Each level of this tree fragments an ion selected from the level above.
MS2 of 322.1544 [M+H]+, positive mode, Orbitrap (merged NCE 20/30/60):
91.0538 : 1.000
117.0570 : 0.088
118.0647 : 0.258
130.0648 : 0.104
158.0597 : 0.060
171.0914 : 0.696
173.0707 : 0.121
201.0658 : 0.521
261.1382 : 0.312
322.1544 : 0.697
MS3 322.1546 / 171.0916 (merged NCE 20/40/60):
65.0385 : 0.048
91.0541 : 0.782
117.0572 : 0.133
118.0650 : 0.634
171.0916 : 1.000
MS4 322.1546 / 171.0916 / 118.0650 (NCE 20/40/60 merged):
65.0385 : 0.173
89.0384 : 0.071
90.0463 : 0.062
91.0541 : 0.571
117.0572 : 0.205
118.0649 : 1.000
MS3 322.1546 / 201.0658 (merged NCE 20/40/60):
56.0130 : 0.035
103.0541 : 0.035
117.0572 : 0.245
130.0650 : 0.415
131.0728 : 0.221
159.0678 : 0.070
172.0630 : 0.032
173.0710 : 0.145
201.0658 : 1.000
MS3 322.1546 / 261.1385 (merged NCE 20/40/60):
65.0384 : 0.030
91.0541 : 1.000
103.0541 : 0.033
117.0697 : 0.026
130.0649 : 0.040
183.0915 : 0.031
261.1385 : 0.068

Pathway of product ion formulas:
C19H20N3O2+, minus C8H9NO2 gives C11H11N2+, minus C3H3N gives C8H8N+
C19H20N3O2+, minus C8H11N gives C11H9N2O2+
C19H20N3O2+, minus CH3NO2 gives C18H17N2+
Which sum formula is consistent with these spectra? C19H19N3O2. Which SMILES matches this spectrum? CC(NC(=O)OCc1ccccc1)c1ncc(-c2ccccc2)[nH]1.
